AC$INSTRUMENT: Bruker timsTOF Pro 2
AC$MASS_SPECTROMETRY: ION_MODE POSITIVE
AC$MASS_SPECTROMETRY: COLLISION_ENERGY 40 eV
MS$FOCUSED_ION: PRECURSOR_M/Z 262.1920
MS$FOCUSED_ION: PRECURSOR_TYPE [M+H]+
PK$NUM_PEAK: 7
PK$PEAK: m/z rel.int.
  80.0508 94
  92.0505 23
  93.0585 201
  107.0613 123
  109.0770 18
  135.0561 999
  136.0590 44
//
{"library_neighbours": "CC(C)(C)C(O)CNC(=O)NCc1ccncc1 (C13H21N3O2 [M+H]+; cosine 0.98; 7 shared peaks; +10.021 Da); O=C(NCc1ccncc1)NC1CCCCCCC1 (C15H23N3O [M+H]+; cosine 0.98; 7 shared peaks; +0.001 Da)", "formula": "C15H23N3O", "fragments": "135.0561 C7H7N2O+; 107.0613 C6H7N2+; 93.0585 C6H7N+", "smiles": "O=C(NCCCC1CCCC1)NCc1ccncc1"}
